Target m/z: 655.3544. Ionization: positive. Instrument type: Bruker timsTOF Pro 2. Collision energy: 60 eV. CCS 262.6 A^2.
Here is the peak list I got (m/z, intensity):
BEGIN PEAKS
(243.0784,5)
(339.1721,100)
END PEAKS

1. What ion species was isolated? [2M+Na]+
2. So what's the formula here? C15H28N2O3S
